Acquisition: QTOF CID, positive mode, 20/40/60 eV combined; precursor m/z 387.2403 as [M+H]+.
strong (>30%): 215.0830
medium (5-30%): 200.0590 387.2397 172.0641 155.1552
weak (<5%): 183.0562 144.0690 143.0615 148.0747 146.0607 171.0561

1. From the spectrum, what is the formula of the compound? C21H30N4O3
2. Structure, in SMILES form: COc1ccccc1-n1ncc(C(=O)N2CCN(CC(C)(C)O)CC2C)c1C
